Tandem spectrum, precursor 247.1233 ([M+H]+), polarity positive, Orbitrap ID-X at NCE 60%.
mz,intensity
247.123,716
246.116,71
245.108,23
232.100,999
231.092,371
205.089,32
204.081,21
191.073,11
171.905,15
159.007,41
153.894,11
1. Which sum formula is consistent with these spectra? C17H14N2
